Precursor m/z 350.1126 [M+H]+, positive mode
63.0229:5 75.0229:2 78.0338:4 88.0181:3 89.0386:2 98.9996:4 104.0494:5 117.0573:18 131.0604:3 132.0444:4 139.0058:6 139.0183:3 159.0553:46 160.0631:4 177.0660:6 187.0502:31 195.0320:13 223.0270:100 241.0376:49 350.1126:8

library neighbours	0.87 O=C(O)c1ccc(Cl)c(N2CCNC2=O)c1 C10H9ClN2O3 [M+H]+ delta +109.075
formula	C14H16ClN7O2
smiles	n1[nH]c(NC(=O)c2ccc(Cl)c(N3CCNC3=O)c2)nc1N(C)C
instrument	Orbitrap ID-X, MSn scans merged into one pseudo-MS2
collision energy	NCE 20/30/40/60 merged
